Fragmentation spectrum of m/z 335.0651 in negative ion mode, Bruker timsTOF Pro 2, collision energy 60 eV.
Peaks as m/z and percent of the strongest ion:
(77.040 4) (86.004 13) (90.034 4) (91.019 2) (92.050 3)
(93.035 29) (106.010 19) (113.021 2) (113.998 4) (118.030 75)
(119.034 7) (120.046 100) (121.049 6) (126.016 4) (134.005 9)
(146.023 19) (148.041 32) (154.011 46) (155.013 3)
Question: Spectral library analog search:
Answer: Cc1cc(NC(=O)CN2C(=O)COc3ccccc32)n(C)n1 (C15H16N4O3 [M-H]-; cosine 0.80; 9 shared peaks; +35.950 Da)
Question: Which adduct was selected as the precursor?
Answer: [M-H]-
Question: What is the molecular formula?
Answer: C16H11F3N2O3
Question: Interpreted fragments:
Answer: 154.011 C7H2F2NO-; 148.041 C8H6NO2-; 146.023 C6H3F3N-; 120.046 C7H6NO-; 118.030 C7H4NO-; 106.010 C6HFN-; 93.035 C6H5O-; 86.004 C6N-
Question: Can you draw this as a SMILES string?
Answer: O=C(CN1C(=O)COc2ccccc21)Nc1ccc(F)c(F)c1F
